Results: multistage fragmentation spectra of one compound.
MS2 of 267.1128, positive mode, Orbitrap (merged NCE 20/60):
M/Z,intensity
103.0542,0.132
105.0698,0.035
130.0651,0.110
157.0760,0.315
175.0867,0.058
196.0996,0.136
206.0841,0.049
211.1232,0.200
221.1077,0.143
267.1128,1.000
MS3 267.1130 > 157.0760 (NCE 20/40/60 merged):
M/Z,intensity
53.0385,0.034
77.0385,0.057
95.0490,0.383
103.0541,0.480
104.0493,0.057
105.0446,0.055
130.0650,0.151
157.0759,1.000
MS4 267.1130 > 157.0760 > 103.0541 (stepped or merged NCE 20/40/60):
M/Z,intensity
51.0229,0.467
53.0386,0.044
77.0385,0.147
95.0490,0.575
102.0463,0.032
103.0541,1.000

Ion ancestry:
C16H15N2O2+ -(C6H6O2)-> C10H9N2+ -(C2H2N2)-> C8H7+
Adduct	[M+H]+
Formula	C16H14N2O2
Smiles	c12cc(C)c(C)cc1nc(-c1ccc(O)c(O)c1)cn2
Name	Tyrphostin AG1433
